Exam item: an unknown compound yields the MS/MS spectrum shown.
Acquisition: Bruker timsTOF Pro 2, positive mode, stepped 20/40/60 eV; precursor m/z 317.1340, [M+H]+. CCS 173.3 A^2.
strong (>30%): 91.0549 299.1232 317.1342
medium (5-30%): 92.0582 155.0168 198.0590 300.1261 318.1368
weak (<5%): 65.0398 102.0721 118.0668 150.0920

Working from [M+H]+: M = 317.1340 - 1.0073 = 316.1267 Da.
Of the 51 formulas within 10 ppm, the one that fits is C14H21FN2O3S (+3.3 ppm, RDBE 5).
Diagnostic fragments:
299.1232 C14H20FN2O2S+, loss of water (H2O)
102.0721 C5H9FN+, loss of C9H13NO3S
91.0549 C4H8FO+, loss of C10H14N2O2S
Suggested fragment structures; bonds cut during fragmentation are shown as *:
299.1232 *CC1CC(F)CN1Cc1cccc(S(=O)(=O)N(C)C)c1
91.0549 *C(F)CC(*)CO
Taken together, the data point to CN(C)S(=O)(=O)c1cccc(CN2CC(F)CC2CO)c1 (C14H21FN2O3S).
